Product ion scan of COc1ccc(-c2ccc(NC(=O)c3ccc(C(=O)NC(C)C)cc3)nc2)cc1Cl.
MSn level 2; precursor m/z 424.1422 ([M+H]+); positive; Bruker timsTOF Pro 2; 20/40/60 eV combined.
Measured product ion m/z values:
424.143:100[C23H23ClN3O3+] 190.087:51[C11H12NO2+] 218.037:34[C12H9ClNO+] 183.069:28 406.132:16[C23H21ClN3O2+] 134.097:9[C9H12N+] 103.018:8[C7H3O+] 129.045:7 203.014:7 105.034:7[C7H5O+] 236.048:6 168.045:6[C11H6NO+]
